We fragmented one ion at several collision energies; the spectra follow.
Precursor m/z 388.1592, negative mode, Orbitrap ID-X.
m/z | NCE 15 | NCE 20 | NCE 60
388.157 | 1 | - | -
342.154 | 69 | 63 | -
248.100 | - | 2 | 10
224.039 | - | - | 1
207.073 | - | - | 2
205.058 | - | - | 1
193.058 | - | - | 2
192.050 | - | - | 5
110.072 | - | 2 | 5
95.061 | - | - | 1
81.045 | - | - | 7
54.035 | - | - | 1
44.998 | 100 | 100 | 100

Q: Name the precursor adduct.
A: [M+HCOO]-
Q: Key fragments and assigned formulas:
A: 342.154 C18H18F2N5-; 248.100 C13H12F2N3-
Q: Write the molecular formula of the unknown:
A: C18H19F2N5
Q: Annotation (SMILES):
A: Cc1cn[nH]c1CNC1CCc2nc(-c3ccc(F)cc3F)cn2C1
